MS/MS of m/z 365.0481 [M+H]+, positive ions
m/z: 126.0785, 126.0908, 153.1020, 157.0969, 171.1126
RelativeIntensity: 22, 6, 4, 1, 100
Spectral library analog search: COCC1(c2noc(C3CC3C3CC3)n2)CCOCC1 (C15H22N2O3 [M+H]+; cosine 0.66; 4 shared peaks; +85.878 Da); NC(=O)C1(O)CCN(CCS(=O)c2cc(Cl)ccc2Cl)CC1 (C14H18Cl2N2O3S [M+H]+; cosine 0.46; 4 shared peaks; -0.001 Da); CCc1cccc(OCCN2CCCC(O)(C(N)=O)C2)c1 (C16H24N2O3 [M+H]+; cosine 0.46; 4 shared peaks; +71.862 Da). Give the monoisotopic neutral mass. 364.0415. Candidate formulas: C10H16ClF3N4OS2 (+0.6 ppm), C9H16F3N4O2PS2 (+1.1 ppm), C23H9ClN2O (+1.3 ppm), C14H18Cl2N2O3S (-1.9 ppm), C22H14Cl2O (-3.7 ppm); 84 CHNOPSFCl formulas within 5 ppm. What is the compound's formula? C14H18Cl2N2O3S. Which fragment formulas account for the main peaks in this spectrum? 171.1126 C8H15N2O2+, 153.1020 C8H13N2O+, 126.0908 C7H12NO+, 126.0785 C6H10N2O+. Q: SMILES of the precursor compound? NC(=O)C1(O)CCCN(CC[S+]([O-])c2cc(Cl)ccc2Cl)C1. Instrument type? Orbitrap ID-X. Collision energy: NCE 30%.
